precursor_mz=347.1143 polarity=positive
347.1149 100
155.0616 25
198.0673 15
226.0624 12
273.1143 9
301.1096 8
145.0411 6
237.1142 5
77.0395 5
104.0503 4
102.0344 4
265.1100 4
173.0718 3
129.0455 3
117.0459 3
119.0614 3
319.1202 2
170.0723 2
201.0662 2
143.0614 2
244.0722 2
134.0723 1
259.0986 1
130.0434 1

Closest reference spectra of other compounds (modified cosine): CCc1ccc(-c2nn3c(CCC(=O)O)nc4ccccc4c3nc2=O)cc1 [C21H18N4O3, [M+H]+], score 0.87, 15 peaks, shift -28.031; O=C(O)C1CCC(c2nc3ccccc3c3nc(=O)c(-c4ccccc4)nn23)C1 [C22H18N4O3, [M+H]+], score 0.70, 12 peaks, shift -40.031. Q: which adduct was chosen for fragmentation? [M+H]+. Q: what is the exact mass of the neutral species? 346.1066. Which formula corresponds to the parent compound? C19H14N4O3. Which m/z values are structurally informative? 77.0395 = phenyl. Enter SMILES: c1ccccc1-c1nn2c(CCC(=O)O)nc3ccccc3c2nc1=O. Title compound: 3-{2-oxo-3-phenyl-2H-[1,2,4]triazino[2,3-c]quinazolin-6-yl}propanoic acid. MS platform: Bruker timsTOF Pro 2. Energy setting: stepped 20/40/60 eV. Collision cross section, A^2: 179.1.
